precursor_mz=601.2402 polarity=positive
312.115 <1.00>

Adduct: [2M+Na]+
Formula: C15H19N3OS
Fragments: 312.115 C15H19N3NaOS+
Instrument: Bruker timsTOF Pro 2
Collision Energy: 20/40/60 eV combined
Ccs: 241.3
